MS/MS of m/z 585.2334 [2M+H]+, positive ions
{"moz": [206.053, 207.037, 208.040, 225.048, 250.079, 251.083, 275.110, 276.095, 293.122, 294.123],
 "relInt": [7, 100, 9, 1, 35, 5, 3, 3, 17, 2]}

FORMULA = C14H14F2N4O
PRECURSOR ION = C28H29F4N8O2+
NAME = 1-[1-(2,6-difluorophenyl)-1H-pyrazole-3-carbonyl]piperazine
SMILES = O=C(c1ccn(-c2c(F)cccc2F)n1)N1CCNCC1
INSTRUMENT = Bruker timsTOF Pro 2
COLLISION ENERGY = 60 eV
CCS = 235.7
